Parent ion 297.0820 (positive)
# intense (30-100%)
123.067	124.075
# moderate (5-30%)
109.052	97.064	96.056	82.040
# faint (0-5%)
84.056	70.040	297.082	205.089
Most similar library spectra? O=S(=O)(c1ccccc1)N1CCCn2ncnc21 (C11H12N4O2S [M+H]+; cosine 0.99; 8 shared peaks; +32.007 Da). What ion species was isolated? [M+H]+. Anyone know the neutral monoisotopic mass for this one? 296.0743. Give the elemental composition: C12H13FN4O2S. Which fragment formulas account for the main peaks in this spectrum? 84.056 C3H6N3+; 82.040 C3H4N3+; 70.040 C2H4N3+. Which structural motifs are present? sulfonamide; benzene ring; aryl fluoride. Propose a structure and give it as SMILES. Cc1ccc(F)c(S(=O)(=O)N2CCCn3ncnc32)c1. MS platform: Bruker timsTOF Pro 2. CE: 40 eV. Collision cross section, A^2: 157.6.
